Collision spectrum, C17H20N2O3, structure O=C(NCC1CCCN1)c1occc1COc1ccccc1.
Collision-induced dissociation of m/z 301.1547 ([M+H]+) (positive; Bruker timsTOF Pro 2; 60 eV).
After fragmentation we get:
70.0665 111 C4H8N+
82.0659 86 C5H8N+
84.0818 628 C5H10N+
96.0454 71 C5H6NO+
109.0291 999 C6H5O2+
115.0546 120
124.0401 341 C6H6NO2+
127.0544 101 C10H7+
